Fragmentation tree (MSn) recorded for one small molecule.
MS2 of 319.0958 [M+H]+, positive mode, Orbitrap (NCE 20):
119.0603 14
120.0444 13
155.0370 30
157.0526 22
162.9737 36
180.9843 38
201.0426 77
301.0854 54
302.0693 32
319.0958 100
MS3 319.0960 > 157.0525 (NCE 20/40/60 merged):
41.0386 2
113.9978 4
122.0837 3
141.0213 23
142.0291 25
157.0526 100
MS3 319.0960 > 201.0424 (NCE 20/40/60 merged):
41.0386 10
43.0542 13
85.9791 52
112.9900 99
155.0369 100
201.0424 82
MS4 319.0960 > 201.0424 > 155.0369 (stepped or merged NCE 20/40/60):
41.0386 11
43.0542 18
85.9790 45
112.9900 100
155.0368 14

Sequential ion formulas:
C15H16ClN4O2+ -(C8H6N2O2)-> C7H10ClN2+
{"formula": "C15H15ClN4O2", "smiles": "CC(C)c1ncc(Cl)c(C(=O)Nc2ccc(C(N)=O)cc2)n1", "name": "N-(4-carbamoylphenyl)-5-chloro-2-(propan-2-yl)pyrimidine-4-carboxamide"}
